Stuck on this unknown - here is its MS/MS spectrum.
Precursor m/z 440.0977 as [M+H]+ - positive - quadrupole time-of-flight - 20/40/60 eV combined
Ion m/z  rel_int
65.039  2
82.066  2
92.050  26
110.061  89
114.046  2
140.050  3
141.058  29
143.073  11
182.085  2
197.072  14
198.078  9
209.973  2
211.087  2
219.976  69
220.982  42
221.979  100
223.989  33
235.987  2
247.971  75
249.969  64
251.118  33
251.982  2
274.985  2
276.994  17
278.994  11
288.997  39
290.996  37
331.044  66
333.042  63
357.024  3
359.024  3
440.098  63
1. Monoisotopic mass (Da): 439.0895
2. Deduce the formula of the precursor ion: C22H23BrN3O2+
3. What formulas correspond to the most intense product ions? 331.044 C16H16BrN2O+; 288.997 C13H10BrN2O+; 251.118 C16H15N2O+; 247.971 C11H7BrNO+; 221.979 C9H7BrN2+; 220.982 C10H8BrN+; 219.976 C10H7BrN+; 110.061 C6H8NO+
4. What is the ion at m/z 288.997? C13H10BrN2O+
5. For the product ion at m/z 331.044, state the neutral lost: C6H7NO
6. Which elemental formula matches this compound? C22H22BrN3O2
7. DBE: 13
8. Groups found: amide, benzene ring, pyridine, piperidine, aryl bromide
9. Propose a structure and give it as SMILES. Cc1ccc(OC2CCN(C(=O)c3cc(C)nc4ccc(Br)cc34)CC2)nc1
